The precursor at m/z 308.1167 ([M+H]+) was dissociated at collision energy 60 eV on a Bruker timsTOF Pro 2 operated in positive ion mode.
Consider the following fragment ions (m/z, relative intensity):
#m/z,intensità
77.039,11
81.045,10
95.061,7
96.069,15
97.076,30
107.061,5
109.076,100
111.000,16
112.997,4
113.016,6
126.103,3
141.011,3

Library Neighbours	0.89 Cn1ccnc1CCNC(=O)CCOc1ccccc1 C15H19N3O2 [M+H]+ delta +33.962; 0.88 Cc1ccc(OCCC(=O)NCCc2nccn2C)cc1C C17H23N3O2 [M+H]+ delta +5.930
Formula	C15H18ClN3O2
Fragments	111.000 C6H4Cl+, 109.076 C6H9N2+, 97.076 C5H9N2+
Diagnostic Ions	77.039 = phenyl
Smiles	Cn1ccnc1CCNC(=O)CCOc1ccccc1Cl
